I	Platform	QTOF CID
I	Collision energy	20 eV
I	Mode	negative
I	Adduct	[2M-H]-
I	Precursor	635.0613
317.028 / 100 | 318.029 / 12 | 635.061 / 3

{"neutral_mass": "318.0344", "formula": "C11H14N2O5S2"}
